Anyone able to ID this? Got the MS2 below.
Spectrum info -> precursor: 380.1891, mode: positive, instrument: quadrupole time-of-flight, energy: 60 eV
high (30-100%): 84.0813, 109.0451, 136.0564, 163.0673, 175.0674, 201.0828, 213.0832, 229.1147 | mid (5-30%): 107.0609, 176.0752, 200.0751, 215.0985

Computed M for [M+H]+: 380.1891 - 1.0073 = 379.1818
Of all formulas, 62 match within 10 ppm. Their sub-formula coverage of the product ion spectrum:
C18H23F2N5O2 -0.4 ppm, 100%
C19H27FN3O2P -1.8 ppm, 100%
C20H27ClFN3O -2.2 ppm, 93%
C21H22FN5O +2.6 ppm, 100%
C18H26FN5OS -6.3 ppm, 100%
Equal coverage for C21H22FN5O and C18H23F2N5O2 in the MS/MS; the formula we report is C21H22FN5O (+2.6 ppm, RDBE 13).
How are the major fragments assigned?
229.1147 C14H14FN2+, loss of C7H9N3O
201.0828 C12H10FN2+, loss of C9H13N3O
175.0674 C10H8FN2+, loss of C11H15N3O
163.0673 C9H8FN2+, loss of C12H15N3O
84.0813 C5H10N+, loss of C16H13FN4O; tetrahydropyridinium (piperidine type)
With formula C21H22FN5O, the structure that explains the spectrum is O=C(CCc1cncnc1)N1CCCCC1c1ncc(-c2cccc(F)c2)[nH]1.
